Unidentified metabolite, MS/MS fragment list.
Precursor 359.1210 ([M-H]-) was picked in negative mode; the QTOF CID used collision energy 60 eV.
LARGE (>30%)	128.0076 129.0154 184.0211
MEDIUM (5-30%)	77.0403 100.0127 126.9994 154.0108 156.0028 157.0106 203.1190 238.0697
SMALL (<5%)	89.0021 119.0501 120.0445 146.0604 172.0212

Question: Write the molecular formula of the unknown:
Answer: C19H18F2N2O3
Question: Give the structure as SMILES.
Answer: O=C(NC1CCN(C(=O)c2cc(F)c(O)c(F)c2)CC1)c1ccccc1
